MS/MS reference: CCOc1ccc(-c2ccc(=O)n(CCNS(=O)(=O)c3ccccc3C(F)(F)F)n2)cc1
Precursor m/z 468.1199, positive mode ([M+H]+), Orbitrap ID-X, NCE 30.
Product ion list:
202.0863:2 217.0974:6[C12H13N2O2+] 229.0973:8[C13H13N2O2+] 230.1051:4[C13H14N2O2+] 243.1129:100[C14H15N2O2+] 252.0303:2[C9H9F3NO2S+] 257.1160:9 468.1198:8[C21H21F3N3O4S+]
